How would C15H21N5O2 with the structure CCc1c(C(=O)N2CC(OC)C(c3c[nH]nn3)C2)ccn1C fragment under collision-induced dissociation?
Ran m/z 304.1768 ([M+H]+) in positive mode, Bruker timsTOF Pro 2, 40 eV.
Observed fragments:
93.058/7.1 C6H7N+
108.081/8.9 C7H10N+
121.053/6.6 C5H5N4+
136.076/100.0 C8H10NO+
CCS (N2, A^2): 170.8
